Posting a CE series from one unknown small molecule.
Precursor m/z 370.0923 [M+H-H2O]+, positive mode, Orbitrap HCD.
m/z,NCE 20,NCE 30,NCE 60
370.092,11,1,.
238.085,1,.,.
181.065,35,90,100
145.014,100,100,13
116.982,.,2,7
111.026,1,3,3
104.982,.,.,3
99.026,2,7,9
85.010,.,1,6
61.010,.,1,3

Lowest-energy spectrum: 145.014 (C6H9S2+) on top. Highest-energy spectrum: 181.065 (C13H9O+) on top.
Q: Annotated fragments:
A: 181.065 C13H9O+; 145.014 C6H9S2+
Q: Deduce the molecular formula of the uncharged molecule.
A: C20H21NO3S2
Q: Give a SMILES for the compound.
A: O=C(NCC1(O)CSCCSC1)C1c2ccccc2Oc2ccccc21
